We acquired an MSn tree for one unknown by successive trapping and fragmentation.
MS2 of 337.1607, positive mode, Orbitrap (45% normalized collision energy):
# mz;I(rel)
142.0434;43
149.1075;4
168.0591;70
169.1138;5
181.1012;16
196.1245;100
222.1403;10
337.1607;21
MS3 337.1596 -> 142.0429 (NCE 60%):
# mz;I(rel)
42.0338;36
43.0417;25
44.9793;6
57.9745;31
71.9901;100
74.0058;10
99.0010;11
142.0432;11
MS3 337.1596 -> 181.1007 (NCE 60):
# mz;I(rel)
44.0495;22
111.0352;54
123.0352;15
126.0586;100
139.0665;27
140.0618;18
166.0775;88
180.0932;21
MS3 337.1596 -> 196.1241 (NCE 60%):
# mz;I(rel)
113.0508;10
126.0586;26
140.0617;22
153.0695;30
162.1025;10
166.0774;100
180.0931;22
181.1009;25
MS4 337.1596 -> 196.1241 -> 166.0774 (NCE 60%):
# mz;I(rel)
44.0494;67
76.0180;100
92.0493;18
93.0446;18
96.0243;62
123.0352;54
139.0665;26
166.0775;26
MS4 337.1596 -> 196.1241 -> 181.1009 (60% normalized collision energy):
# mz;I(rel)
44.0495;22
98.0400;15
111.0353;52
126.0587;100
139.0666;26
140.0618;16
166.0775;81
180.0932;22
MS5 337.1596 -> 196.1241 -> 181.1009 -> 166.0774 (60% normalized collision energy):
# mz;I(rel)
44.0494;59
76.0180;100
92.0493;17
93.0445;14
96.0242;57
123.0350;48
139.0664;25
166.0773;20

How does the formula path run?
C15H22FN6S+ -(C10H14FN3)-> C5H8N3S+
C15H22FN6S+ -(C5H7N3S)-> C10H15FN3+ -(C2H6)-> C8H9FN3+
C15H22FN6S+ -(C5H7N3S)-> C10H15FN3+ -(CH3)-> C9H12FN3+ -(CH3)-> C8H9FN3+
Ion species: [M+H]+
What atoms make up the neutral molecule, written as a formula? C15H21FN6S
Compound: 4-Tert-butyl-5-fluoro-6-(4-(5-methyl-1,3,4-thiadiazol-2-yl)piperazin-1-yl)pyrimidine
Putative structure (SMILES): Cc1nnc(N2CCN(c3ncnc(C(C)(C)C)c3F)CC2)s1
